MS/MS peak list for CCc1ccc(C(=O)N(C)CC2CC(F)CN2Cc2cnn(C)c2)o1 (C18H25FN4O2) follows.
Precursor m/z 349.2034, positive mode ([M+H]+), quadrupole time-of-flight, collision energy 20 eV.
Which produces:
strong (>30%): 95.0610 349.2042 [C18H26FN4O2+]
medium (5-30%): 159.0936 [C7H12FN2O+] 191.1187 253.1354 [C13H18FN2O2+] 267.1511 [C14H20FN2O2+]
weak (<5%): 109.0655 196.1254 [C10H15FN3+] 217.0979 [C12H13N2O2+]
Collision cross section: 180.4
